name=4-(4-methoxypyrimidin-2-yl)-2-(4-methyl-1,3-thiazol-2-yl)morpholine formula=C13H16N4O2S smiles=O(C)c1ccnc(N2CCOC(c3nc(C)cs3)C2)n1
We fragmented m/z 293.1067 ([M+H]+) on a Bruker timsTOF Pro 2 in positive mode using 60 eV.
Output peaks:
83.025 ... 37, 83.062 ... 28 C4H7N2+, 93.046 ... 26 C5H5N2+, 109.042 ... 100, 124.022 ... 57 C6H6NS+, 136.051 ... 11 C6H6N3O+, 152.046 ... 28 C6H6N3O2+, 152.083 ... 26 C7H10N3O+
Collision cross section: 159.6
